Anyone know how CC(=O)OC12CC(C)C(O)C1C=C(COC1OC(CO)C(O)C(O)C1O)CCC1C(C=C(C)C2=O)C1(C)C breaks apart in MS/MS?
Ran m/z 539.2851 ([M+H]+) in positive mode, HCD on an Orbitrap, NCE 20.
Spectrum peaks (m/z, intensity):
mz=121.1011 int=0.263; mz=241.1591 int=0.164; mz=253.1954 int=0.199; mz=269.1904 int=0.159; mz=271.2061 int=0.225; mz=281.1906 int=0.676; mz=299.2012 int=1.000; mz=317.2119 int=0.215.
